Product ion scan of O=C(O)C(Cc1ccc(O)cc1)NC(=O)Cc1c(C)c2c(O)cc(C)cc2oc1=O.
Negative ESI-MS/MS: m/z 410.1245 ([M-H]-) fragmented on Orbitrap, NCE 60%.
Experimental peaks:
**> 30 %** 67.018, 119.049, 123.044, 149.060, 163.039, 180.065, 188.046, 201.054, 203.070
**5–30 %** 82.029, 105.070, 229.049
